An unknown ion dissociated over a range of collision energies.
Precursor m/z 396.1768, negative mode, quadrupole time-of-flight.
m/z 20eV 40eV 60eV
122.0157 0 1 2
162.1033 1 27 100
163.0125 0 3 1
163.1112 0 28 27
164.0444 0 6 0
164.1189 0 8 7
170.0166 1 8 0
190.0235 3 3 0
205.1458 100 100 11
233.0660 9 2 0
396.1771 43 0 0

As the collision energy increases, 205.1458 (C11H17N4-) gives way to 162.1033 (C9H12N3-) as the dominant ion.
Adduct: [M-H]-
Fragments: 205.1458 C11H17N4-; 162.1033 C9H12N3-
Formula: C17H22F3N7O
Smiles: C1(C)c2nnc(C3CCCC3)n2CCN1C(=O)Nc1cnn(CC(F)(F)F)c1
